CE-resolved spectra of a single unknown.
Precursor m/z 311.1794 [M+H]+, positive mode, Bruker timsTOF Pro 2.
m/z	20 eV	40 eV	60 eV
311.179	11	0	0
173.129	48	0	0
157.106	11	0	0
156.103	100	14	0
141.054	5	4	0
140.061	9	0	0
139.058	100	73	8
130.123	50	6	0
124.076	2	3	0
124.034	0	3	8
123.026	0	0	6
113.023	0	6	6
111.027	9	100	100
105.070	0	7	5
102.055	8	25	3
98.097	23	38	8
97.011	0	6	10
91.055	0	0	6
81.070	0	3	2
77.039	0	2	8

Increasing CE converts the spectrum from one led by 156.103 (C8H14NO2+) to one led by 111.027 (C6H7S+).
Q: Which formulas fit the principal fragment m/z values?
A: 173.129 C8H17N2O2+; 156.103 C8H14NO2+; 139.058 C8H11S+; 130.123 C7H16NO+; 111.027 C6H7S+; 98.097 C6H12N+
Q: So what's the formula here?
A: C16H26N2O2S
Q: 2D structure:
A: CCC(NC(=O)N1CCCC(OC)CC1)c1csc(C)c1
